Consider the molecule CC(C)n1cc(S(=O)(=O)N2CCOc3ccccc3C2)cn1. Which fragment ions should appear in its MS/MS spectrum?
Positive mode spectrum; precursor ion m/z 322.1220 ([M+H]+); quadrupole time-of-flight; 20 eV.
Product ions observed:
- ≤ 5 %: 107.049, 216.080
- 5–30 %: 133.065, 148.076, 173.038, 174.034, 212.038
- > 30 %: 280.076, 322.123
